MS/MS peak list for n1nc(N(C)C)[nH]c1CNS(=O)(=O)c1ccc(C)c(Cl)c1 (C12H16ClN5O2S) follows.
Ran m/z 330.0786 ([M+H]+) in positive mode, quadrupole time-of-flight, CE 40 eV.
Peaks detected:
Product m/z   rel. int.         ion
    71.0611          30
   113.0828           4     C4H9N4+
   125.0158           8     C7H6Cl+
   125.0827         100     C5H9N4+
   140.0933           3    C5H10N5+
CCS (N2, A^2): 178.1
